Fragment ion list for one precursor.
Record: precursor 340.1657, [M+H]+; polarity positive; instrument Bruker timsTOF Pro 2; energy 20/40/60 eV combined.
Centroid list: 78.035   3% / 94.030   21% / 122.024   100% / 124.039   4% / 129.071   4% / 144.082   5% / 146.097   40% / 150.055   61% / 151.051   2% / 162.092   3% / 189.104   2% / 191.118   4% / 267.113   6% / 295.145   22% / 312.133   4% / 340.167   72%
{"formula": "C19H21N3O3", "smiles": "CCOc1ccc(C(=O)N2CCC(C(N)=O)(c3ccccc3)C2)cn1"}
